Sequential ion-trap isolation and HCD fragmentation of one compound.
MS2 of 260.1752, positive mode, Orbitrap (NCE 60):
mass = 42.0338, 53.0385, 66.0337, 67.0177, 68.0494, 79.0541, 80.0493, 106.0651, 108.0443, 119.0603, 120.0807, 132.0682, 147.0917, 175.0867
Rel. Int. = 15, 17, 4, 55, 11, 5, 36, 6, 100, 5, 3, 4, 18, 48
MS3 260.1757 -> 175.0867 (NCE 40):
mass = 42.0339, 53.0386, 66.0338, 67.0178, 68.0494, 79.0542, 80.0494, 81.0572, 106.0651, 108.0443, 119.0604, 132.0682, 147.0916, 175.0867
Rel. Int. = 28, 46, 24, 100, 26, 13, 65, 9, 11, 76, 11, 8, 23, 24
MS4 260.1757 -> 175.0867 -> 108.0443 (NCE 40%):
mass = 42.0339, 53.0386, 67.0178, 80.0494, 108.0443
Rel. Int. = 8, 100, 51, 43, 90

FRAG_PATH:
C15H22N3O+ -(C5H11N)-> C10H11N2O+
Determine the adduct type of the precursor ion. [M+H]+
Which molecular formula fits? C15H21N3O
Tentative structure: Cc1nc(C2CC2)nc(C)c1C(=O)NCC1CCC1
